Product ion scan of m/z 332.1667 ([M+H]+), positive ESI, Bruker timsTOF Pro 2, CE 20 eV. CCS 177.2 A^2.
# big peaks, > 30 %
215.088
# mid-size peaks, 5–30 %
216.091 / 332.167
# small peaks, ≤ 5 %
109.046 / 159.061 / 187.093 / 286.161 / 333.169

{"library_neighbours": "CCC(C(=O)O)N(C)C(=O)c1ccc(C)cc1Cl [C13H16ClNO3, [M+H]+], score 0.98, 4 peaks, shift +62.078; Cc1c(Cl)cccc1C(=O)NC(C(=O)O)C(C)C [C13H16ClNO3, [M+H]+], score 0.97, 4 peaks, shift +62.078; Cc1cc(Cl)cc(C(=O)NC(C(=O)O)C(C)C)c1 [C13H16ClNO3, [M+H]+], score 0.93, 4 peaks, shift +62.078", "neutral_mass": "331.1584", "formula": "C19H22FNO3", "precursor_ion": "C19H23FNO3+", "fragments": "215.088 C14H12FO+", "smiles": "CC(C)C(NCc1cccc(OCc2ccccc2F)c1)C(=O)O"}
